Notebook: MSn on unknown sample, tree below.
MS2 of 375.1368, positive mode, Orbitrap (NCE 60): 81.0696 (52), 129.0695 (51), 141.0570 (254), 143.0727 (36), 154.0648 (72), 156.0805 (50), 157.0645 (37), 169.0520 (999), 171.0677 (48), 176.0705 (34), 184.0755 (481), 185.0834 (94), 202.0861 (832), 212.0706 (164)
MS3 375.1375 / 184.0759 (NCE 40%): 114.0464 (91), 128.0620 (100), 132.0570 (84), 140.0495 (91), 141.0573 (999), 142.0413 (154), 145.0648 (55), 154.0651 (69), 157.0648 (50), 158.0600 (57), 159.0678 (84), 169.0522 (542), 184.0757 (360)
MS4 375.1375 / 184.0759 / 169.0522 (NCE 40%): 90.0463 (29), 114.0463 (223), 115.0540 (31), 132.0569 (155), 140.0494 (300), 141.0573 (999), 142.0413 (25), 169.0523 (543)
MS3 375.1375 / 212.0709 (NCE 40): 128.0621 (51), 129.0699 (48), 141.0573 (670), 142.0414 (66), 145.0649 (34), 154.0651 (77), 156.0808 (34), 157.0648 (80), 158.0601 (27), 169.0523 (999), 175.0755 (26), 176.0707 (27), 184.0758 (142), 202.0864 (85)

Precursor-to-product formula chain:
C19H23N2O4S+, minus C7H13NO3S gives C12H10NO+, minus CH3 gives C11H7NO+
C19H23N2O4S+, minus C6H13NO2S gives C13H10NO2+
Q: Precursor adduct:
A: [M+H]+
Q: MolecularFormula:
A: C19H22N2O4S
Q: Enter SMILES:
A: COc1ccc(-c2cncc(C(=O)NCC3CCS(=O)(=O)CC3)c2)cc1
